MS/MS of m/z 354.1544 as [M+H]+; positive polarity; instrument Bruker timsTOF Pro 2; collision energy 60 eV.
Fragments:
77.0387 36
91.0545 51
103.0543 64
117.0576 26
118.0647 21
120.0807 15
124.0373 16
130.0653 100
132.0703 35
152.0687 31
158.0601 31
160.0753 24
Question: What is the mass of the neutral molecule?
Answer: 353.1463
Question: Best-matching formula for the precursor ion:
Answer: C16H19F3N5O+
Question: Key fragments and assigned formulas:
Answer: 152.0687 C6H9F3N+; 91.0545 C7H7+; 77.0387 C6H5+
Question: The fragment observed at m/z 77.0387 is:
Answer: C6H5+
Question: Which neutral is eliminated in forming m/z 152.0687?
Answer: C10H10N4O
Question: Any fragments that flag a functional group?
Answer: 77.0387 = phenyl
Question: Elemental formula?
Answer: C16H18F3N5O
Question: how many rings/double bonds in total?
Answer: 9
Question: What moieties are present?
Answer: amide; primary amine; benzene ring; piperidine; trifluoromethyl
Question: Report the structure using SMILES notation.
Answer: Cc1cccc(-n2cc(C(=O)N3CC(N)CCC3C(F)(F)F)nn2)c1
